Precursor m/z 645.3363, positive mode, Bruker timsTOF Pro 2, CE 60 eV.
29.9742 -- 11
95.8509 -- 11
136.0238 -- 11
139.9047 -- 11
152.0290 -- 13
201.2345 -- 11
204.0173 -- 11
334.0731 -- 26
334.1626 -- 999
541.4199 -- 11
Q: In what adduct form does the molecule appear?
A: [2M+Na]+
Q: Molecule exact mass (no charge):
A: 311.1733
Q: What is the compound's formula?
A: C16H25NO5
Q: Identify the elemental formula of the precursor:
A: C32H50N2NaO10+
Q: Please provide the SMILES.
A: O=C(NC1CCOC2(CCCC2)C1)C1=CC(O)C(O)C(O)C1
Q: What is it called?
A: (3R,4S,5R)-3,4,5-trihydroxy-N-{6-oxaspiro[4.5]decan-9-yl}cyclohex-1-ene-1-carboxamide
